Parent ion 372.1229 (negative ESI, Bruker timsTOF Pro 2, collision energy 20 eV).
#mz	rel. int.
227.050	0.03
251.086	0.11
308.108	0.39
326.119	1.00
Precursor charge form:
[M+HCOO]-
Which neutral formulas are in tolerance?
C14H21N3O4S (-1.8 ppm), C14H27ClFNS2 (-3.2 ppm), C11H23Cl2N5O2 (+5.6 ppm), C10H17N9O2S (+6.4 ppm), C13H26ClNO4S (-7.4 ppm); 49 CHNOPSFCl formulas within 10 ppm
Empirical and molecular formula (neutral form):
C14H21N3O4S
Give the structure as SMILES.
CNC(=O)CC1CN(c2ccc(S(=O)(=O)NC)cc2)CC1O
